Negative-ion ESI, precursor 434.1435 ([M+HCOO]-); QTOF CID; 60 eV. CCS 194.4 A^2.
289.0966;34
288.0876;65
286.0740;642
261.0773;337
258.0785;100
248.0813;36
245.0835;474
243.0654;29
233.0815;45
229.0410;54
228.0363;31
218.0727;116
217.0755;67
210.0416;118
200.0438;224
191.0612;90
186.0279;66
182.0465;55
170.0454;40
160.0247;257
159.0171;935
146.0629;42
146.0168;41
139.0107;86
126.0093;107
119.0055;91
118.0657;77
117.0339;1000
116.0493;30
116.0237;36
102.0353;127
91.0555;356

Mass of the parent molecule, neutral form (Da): 389.1463
Candidate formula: C19H18F3N5O
Peak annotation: 261.0773 C15H9N4O-, 245.0835 C15H9N4-, 200.0438 C8H5F3N3-, 117.0339 C8H5O-, 91.0555 C7H7-
Which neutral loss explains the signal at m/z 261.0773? C5H10F3NO2
Assigned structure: O=C(NC1CC1)C(NCc1nnc2ccc(C(F)(F)F)cn12)c1ccccc1
